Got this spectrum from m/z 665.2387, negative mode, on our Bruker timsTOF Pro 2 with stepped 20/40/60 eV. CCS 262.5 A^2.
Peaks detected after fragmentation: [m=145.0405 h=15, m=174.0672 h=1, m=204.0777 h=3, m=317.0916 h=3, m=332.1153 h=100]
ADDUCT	[2M-H]-
FORMULA	C18H15N5O2
FRAGMENTS	332.1153 C18H14N5O2-; 145.0405 C8H5N2O-
SMILES	COc1ccc(-c2nc(CNC(=O)c3ccc(C#N)cc3)n[nH]2)cc1
NAME	4-cyano-N-{[5-(4-methoxyphenyl)-1H-1,2,4-triazol-3-yl]methyl}benzamide
